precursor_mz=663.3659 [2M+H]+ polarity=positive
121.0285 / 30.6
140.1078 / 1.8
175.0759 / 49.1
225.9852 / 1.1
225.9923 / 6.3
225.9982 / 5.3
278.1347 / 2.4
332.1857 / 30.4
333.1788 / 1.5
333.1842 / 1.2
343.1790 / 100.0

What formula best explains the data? C19H25NO4. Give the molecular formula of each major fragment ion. 332.1857 C19H26NO4+, 175.0759 C11H11O2+, 121.0285 C7H5O2+. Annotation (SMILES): O=C(O)CC1CCCN(C(=O)c2ccc(OCC3CC3)cc2)CC1. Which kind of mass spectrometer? Bruker timsTOF Pro 2. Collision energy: 60 eV. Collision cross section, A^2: 252.4.
